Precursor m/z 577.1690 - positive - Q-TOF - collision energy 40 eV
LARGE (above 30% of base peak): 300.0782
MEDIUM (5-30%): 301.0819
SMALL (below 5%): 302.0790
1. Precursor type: [2M+Na]+
2. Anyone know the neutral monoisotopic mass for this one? 277.0885
3. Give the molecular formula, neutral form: C13H15N3O2S
4. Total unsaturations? 8
